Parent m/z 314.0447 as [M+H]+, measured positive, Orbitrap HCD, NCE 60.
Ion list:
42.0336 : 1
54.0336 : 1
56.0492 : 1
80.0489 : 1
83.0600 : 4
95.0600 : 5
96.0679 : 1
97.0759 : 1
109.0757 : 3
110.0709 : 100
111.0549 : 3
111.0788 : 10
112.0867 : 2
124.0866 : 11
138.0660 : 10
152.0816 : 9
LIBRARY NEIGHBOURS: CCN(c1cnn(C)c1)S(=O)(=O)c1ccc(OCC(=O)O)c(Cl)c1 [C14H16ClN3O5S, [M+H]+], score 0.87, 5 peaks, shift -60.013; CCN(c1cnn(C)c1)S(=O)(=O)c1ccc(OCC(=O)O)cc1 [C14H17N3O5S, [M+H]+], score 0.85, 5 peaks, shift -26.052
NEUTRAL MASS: 313.0385
FORMULA: C13H13Cl2N3O2
SMILES: Cc1cc(NC(=O)COc2ccc(Cl)cc2Cl)n(C)n1
